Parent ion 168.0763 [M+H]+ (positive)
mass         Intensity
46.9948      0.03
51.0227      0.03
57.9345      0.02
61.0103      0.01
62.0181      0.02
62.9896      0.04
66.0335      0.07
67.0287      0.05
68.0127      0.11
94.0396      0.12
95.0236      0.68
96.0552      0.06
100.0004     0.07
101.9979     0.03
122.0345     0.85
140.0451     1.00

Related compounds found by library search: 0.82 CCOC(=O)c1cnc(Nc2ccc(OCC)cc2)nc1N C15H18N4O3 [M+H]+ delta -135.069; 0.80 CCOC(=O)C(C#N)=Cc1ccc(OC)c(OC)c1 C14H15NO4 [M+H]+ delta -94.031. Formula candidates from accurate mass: C7H9N3O2 (-2.7 ppm). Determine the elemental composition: C7H9N3O2. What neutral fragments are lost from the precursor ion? C2H4 (ethylene) to 140.0451. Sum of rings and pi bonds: 5. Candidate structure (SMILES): O=C(O)c1cnn2c1NCCC2. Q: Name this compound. 4H,5H,6H,7H-pyrazolo[1,5-a]pyrimidine-3-carboxylic acid. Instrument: Orbitrap ID-X. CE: NCE 60.
